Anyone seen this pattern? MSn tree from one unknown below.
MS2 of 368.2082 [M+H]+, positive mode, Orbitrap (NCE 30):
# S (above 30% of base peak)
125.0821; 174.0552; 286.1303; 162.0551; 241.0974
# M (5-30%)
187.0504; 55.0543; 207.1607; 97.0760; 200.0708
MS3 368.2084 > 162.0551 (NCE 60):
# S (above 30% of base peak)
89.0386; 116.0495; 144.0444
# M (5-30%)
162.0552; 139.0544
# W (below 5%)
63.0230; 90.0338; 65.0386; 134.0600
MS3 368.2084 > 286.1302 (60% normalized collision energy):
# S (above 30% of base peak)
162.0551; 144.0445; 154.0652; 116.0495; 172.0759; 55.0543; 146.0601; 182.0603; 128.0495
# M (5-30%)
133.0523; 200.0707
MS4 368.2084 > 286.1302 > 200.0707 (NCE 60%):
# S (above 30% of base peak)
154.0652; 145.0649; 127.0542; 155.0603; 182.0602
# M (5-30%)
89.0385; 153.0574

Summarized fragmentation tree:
C20H26N5O2+ -(C11H18N4)-> C9H8NO2+
C20H26N5O2+ -(C6H10)-> C14H16N5O2+ -(C2H6N4)-> C12H10NO2+
formula: C20H25N5O2
class: Organoheterocyclic compounds > Quinolines and derivatives > Quinolones and derivatives
smiles: O=c1ccc2cc(OCCCCc3nnnn3C3CCCCC3)ccc2[nH]1
name: 3,4-Dehydro Cilostazol
